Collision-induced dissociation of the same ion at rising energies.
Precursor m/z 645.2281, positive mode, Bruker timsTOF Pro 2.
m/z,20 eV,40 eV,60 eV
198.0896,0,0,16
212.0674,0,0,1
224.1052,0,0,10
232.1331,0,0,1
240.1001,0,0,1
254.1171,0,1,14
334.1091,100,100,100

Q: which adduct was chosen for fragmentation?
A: [2M+Na]+
Q: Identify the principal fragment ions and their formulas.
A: 334.1091 C15H21NNaO4S+; 198.0896 C11H13NNaO+
Q: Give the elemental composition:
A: C15H21NO4S
Q: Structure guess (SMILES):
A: COc1ccc(C)c2c1N(C(=O)C(C)S(C)(=O)=O)CCC2
